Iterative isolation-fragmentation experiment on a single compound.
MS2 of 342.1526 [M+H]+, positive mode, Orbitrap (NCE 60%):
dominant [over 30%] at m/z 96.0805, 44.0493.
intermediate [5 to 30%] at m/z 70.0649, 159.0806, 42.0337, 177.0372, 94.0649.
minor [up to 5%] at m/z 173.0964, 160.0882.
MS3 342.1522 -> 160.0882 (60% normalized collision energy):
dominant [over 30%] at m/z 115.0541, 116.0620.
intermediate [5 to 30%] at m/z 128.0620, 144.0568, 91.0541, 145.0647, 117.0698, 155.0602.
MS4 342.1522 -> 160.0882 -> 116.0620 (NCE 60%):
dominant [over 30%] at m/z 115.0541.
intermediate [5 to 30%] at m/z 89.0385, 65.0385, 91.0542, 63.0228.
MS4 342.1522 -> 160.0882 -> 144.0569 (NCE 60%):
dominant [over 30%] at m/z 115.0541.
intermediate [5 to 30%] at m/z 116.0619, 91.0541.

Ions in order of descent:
C20H24NO2S+ -(C9H12NOS)-> C11H12O+ -(C2H4O)-> C9H8+
C20H24NO2S+ -(C9H12NOS)-> C11H12O+ -(CH4)-> C10H8O+
Q: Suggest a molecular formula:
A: C20H23NO2S
Q: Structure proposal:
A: COc1ccc2c(c1)C(C1CCN(C)CC1)Oc1ccccc1S2
